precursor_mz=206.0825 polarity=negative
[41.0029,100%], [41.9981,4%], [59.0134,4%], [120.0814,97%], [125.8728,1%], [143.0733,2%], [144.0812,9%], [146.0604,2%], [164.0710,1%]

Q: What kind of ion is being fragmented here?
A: [M-H]-
Q: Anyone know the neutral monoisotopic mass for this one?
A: 207.0895
Q: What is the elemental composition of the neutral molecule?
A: C11H13NO3
Q: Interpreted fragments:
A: 144.0812 C10H10N-; 120.0814 C8H10N-; 41.9981 CNO-; 41.0029 C2HO-
Q: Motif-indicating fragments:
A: 41.9981 = cyanate
Q: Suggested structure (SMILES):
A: CC(=O)Nc1c(C)cc(C)cc1C(=O)O
Q: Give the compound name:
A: 2-acetamido-3,5-dimethylbenzoic acid
Q: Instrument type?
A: Orbitrap ID-X
Q: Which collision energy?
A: NCE 60
